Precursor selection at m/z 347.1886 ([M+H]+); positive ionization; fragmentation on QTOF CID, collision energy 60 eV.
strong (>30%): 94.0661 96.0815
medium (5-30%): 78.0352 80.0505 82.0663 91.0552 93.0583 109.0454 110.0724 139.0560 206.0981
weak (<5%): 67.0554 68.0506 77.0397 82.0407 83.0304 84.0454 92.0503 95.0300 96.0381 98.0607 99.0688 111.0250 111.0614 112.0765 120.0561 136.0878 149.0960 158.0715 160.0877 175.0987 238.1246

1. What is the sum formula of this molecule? C18H23FN4O2
2. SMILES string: COC1CC(c2nc(C3CC3)n[nH]2)N(CCOc2ccccc2F)C1
